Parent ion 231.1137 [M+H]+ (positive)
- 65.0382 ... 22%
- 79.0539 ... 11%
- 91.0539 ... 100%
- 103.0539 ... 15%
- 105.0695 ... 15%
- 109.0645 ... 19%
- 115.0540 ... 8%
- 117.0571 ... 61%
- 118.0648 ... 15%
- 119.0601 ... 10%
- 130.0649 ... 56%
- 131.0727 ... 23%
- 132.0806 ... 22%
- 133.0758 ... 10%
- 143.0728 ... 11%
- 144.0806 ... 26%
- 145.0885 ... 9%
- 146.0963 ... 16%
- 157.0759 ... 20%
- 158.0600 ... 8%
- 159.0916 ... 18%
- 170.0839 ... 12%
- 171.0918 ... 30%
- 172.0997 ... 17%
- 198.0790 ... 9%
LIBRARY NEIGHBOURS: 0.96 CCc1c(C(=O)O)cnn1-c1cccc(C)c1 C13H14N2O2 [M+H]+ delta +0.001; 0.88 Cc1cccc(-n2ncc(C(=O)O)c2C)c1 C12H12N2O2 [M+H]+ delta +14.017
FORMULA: C13H14N2O2
FRAGMENTS: 172.0997 C11H12N2+, 171.0918 C11H11N2+, 159.0916 C10H11N2+, 157.0759 C10H9N2+, 91.0539 C7H7+
SMILES: CCc1c(C(=O)O)cnn1-c1ccc(C)cc1
INSTRUMENT: Orbitrap ID-X
COLLISION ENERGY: NCE 60%
